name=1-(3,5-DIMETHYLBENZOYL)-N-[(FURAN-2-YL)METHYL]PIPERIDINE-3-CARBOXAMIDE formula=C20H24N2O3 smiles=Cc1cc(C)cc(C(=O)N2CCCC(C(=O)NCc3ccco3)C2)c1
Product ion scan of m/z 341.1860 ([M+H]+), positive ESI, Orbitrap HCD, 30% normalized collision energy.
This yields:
MZ=81.0332; intensity=0.63; ann=C5H5O+ | MZ=133.0645; intensity=1.00; ann=C9H9O+ | MZ=199.1229; intensity=0.09; ann=C13H15N2+ | MZ=213.0910; intensity=0.03; ann=C14H13O2+ | MZ=216.1382; intensity=0.04; ann=C14H18NO+ |
MZ=244.1335; intensity=0.26; ann=C15H18NO2+ | MZ=323.1758; intensity=0.15; ann=C20H23N2O2+ | MZ=341.1830; intensity=0.14
